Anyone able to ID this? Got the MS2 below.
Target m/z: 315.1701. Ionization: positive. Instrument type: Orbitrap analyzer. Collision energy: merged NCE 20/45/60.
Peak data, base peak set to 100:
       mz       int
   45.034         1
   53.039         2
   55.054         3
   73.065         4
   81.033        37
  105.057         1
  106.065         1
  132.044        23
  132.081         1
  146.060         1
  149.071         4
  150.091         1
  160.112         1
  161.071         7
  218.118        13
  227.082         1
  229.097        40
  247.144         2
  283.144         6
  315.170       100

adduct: [M+H]+
formula: C18H22N2O3
smiles: COC1CCN(c2ccc(C(=O)NCc3ccco3)cc2)CC1
